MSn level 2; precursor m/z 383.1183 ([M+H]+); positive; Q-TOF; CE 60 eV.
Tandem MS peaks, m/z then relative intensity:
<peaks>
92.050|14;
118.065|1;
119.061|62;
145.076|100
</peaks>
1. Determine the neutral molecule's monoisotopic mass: 382.1100
2. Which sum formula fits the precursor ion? C19H19N4O3S+
3. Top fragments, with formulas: 145.076 C9H9N2+, 119.061 C7H7N2+
4. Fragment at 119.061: C7H7N2+
5. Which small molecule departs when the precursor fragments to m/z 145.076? C10H10N2O3S
6. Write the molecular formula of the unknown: C19H18N4O3S
7. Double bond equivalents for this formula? 13
8. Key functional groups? ester, pyridine, thiophene, imidazole, pyrimidine
9. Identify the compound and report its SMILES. CCOC(=O)c1sc2ncn(Cc3cn4cccc(C)c4n3)c(=O)c2c1C
